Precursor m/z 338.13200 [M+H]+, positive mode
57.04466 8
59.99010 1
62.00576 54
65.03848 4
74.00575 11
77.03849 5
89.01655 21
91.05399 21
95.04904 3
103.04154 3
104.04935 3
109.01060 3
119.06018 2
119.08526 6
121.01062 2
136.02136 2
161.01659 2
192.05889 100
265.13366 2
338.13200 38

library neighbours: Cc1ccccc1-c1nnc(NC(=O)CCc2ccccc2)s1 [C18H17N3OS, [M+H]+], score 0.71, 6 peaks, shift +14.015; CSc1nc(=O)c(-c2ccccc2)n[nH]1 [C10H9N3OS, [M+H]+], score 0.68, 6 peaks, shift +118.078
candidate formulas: C19H19N3OS (-0.5 ppm), C15H22ClF2NO3 (-2.7 ppm), C14H19F4N3S (+3.4 ppm); 28 CHNOPSFCl formulas within 5 ppm
formula: C19H19N3OS
fragments: 192.05889 C9H10N3S+; 119.08526 C9H11+; 91.05399 C7H7+; 77.03849 C6H5+
diagnostic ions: 91.05399 = benzyl/tropylium, 77.03849 = phenyl
smiles: CCC(C(=O)N(C)c1nnc(-c2ccccc2)s1)c1ccccc1
instrument: Orbitrap ID-X, MSn scans merged into one pseudo-MS2
collision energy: stepped or merged NCE 20/30/40/60
